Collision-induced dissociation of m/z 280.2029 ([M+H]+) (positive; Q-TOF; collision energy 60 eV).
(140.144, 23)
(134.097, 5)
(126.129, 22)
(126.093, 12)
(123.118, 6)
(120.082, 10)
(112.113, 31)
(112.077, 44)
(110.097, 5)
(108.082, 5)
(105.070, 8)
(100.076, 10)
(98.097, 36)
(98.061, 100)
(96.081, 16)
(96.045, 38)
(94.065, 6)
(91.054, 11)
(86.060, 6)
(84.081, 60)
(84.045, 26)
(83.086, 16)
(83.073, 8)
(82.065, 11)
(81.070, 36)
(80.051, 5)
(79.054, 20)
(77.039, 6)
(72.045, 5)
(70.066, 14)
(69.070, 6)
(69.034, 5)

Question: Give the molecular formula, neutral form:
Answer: C15H25N3O2
Question: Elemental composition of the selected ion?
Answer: C15H26N3O2+
Question: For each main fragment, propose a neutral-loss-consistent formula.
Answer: 112.113 C7H14N+; 112.077 C6H10NO+; 98.097 C6H12N+; 98.061 C5H8NO+; 96.045 C5H6NO+; 84.081 C5H10N+; 84.045 C4H6NO+; 81.070 C6H9+
Question: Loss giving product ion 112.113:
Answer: C8H12N2O2
Question: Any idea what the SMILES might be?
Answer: Cc1ocnc1CNC(=O)N1CCCCC1CC(C)C
